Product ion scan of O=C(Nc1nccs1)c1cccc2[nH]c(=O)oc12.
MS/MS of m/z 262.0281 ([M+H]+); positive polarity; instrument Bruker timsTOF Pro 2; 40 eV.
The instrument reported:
[78.0344,78]
[101.0171,395] "C3H5N2S+"
[106.0291,450] "C6H4NO+"
[107.0132,80]
[134.0240,148] "C7H4NO2+"
[162.0189,999] "C8H4NO3+"
